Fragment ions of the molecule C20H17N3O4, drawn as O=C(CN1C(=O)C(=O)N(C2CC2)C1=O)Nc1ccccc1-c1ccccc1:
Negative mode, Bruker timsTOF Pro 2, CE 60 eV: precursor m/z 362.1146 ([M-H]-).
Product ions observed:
m/z (Th)  I(rel) [%]
84.012  46
111.055  21
139.051  29
153.031  30
153.037  37
166.066  100
166.100  10
167.046  7
168.082  96
193.027  9
251.087  7
CCS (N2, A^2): 178.3
